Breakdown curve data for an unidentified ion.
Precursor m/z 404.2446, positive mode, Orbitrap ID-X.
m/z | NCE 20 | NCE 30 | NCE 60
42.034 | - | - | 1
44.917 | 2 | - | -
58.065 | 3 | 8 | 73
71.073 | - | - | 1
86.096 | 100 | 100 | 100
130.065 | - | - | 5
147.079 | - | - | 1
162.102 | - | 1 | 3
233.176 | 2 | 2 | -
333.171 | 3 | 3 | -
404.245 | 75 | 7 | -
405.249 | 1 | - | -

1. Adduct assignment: [M+H]+
2. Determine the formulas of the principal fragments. 86.096 C5H12N+, 58.065 C3H8N+
3. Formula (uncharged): C24H29N5O
4. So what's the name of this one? N-{1-[3-(dimethylamino)propyl]-2-methyl-1H-benzimidazol-5-yl}-3-(1H-indol-3-yl)propanamide
5. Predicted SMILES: C(CC(=O)Nc1ccc2c(c1)nc(C)n2CCCN(C)C)c1c[nH]c2ccccc12
